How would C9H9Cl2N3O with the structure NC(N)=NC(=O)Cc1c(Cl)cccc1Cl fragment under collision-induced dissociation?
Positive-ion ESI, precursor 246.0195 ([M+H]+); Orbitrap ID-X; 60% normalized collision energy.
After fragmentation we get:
[43.0290,23.1] = CH3N2+
[60.0555,100.0] = CH6N3+
[122.9996,2.8] = C7H4Cl+
[158.9765,72.6] = C7H5Cl2+
